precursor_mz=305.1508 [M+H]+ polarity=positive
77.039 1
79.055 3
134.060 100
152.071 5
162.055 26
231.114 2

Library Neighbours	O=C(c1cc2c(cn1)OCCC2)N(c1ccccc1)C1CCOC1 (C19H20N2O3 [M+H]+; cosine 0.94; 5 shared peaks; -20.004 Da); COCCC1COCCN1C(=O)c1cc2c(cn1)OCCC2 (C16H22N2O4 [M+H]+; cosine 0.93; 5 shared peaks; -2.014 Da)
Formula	C16H20N2O4
Smiles	CCOC(=O)C1CCCN1C(=O)c1cc2c(cn1)OCCC2
Instrument	Bruker timsTOF Pro 2
Collision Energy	40 eV
